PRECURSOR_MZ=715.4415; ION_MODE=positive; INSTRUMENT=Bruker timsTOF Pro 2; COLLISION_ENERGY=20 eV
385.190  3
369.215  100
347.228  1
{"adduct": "[2M+Na]+", "formula": "C20H30N2O3", "fragments": "369.215 C20H30N2NaO3+"}
